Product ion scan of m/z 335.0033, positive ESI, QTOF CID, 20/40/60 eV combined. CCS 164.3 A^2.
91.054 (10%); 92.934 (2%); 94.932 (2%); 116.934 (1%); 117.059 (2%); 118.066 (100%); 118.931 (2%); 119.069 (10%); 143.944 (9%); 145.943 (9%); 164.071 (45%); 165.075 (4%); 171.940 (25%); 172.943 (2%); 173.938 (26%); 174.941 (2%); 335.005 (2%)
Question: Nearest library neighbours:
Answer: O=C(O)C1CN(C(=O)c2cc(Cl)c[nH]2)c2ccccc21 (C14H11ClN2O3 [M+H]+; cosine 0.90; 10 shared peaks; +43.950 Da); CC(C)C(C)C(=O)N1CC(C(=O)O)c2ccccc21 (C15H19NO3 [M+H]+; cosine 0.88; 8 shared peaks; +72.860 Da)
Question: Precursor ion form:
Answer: [M+H]+
Question: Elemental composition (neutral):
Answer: C14H11BrN2O3
Question: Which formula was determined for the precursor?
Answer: C14H12BrN2O3+
Question: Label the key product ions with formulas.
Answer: 171.940 C5H3BrNO+, 164.071 C9H10NO2+, 143.944 C4H3BrN+, 118.066 C8H8N+, 91.054 C7H7+
Question: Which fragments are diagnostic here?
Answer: 91.054 = benzyl/tropylium
Question: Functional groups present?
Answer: carboxylic acid; amide; benzene ring; aryl bromide
Question: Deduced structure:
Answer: O=C(O)C1CN(C(=O)c2cc(Br)c[nH]2)c2ccccc21
